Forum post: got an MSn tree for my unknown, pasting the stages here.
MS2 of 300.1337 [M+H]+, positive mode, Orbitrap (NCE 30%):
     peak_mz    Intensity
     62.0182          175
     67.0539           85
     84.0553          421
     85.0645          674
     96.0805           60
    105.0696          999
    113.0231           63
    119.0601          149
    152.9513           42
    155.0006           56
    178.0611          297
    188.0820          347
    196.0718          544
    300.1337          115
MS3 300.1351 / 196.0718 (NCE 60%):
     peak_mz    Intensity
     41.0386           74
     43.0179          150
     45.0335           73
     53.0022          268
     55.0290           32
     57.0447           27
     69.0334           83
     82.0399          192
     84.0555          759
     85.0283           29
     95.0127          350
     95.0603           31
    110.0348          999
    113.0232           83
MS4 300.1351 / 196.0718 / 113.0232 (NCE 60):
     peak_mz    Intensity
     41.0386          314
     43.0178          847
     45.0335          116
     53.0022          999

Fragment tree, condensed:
C16H18N3O3+, minus C8H8 gives C8H10N3O3+, minus C3H5N3 gives C5H5O3+
- Which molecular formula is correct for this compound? C16H17N3O3
- Best-matching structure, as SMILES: C1CC1(C(=O)O)C(=O)Nc1ccn(C(C)c2ccccc2)n1
